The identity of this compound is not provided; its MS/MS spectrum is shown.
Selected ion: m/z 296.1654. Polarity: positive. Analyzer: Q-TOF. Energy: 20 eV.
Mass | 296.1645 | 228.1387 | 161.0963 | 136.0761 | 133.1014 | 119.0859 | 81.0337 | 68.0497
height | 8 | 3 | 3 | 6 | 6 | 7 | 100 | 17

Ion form [M+H]+; neutral M computed as 296.1654 - 1.0073 = 295.1581.
For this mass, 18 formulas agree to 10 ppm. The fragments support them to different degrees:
C16H22FNO3 -0.8 ppm, 98%
C19H21NO2 +3.0 ppm, 100%
C12H18FN7O +8.3 ppm, 100%
Candidate C19H21NO2 preferred (+3.0 ppm, RDBE 10); candidates such as C12H18FN7O achieve the same coverage only with more heteroatom kinds.
So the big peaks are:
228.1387 C15H18NO+, loss of C4H4O
161.0963 C11H13O+, loss of C8H9NO
136.0761 C8H10NO+, loss of C11H12O
133.1014 C10H13+, loss of C9H9NO2
119.0859 C9H11+, loss of C10H11NO2
81.0337 C5H5O+, loss of C14H17NO
68.0497 C4H6N+, loss of C15H16O2
The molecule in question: 3-(4-ethylphenyl)-N-[(furan-2-yl)methyl]-N-(prop-2-yn-1-yl)propanamide (C19H21NO2), SMILES C#CCN(Cc1ccco1)C(=O)CCc1ccc(CC)cc1.
